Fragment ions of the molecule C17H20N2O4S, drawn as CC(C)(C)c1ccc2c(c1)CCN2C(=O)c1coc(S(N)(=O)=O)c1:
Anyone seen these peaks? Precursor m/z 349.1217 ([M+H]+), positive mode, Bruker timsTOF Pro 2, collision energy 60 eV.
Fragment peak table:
#mz,INTENSITY
82.0292,6.5
83.0129,14.2
91.0548,15.0
95.0131,7.3
116.0623,3.1
118.0656,8.0
119.0729,2.9
120.0806,5.1
128.0503,12.4
128.9639,3.0
155.0720,3.6
156.0810,10.5
156.9595,14.6
173.9864,100.0
175.9827,5.7
184.0748,3.6
